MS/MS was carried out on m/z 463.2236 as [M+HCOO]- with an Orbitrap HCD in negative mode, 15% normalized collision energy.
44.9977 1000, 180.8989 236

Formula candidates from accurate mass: C16H28F2N8O3 (+0.4 ppm), C26H30N2O3 (-0.6 ppm), C14H33F2N6O4P (-3.6 ppm), C19H35FN4OS2 (+4.2 ppm), C16H31FN8O2S (-5.0 ppm); 43 CHNOPSFCl formulas within 5 ppm. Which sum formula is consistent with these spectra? C26H30N2O3. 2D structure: O1CCN(C(CNC(=O)c2ccc(OC(C)C)cc2)c2cccc3ccccc23)CC1.
